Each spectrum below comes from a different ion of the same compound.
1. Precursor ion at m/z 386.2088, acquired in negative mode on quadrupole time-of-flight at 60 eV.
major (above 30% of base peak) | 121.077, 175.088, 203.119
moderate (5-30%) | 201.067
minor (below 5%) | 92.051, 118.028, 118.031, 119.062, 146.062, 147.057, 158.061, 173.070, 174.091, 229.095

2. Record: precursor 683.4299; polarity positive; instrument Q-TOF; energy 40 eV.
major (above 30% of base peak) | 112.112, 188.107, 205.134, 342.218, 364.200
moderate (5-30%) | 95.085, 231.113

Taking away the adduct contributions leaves 341.2106 from 386.2088 as [M+HCOO]-; 341.2113 from 683.4299 as [2M+H]+.
1. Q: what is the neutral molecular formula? C20H27N3O2
2. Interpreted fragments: from the [2M+H]+ precursor, 342.218 C20H28N3O2+, 231.113 C13H15N2O2+, 205.134 C12H17N2O+, 188.107 C12H14NO+, 112.112 C7H14N+
3. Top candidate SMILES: O=C(NCc1cccc(NC(=O)C2CCC2)c1)NCC1CC=CCC1
